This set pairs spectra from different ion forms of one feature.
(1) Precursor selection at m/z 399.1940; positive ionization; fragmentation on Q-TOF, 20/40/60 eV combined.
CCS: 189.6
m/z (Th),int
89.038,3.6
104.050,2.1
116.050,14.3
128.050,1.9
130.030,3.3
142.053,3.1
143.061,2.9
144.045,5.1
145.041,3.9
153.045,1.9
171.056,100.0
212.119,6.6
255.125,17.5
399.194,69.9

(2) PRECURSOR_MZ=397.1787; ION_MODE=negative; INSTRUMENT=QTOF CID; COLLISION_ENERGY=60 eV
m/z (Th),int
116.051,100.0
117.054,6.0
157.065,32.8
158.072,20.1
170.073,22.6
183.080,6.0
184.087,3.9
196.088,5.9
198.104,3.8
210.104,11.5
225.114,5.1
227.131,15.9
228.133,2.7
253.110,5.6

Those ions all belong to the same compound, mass 398.1867 from 399.1940 as [M+H]+; 398.1860 from 397.1787 as [M-H]-.
Suggest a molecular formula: C23H22N6O. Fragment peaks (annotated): from the [M-H]- precursor, 227.131 C13H15N4-, 210.104 C13H12N3-, 196.088 C12H10N3-, 170.073 C10H8N3-, 158.072 C9H8N3-. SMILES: O=C(c1ccnn1-c1ccccc1)N1CCCC(c2n[nH]c(-c3ccccc3)n2)C1. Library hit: 3-(5-phenyl-1H-1,2,4-triazol-3-yl)-1-(1-phenyl-1H-pyrazole-5-carbonyl)piperidine.
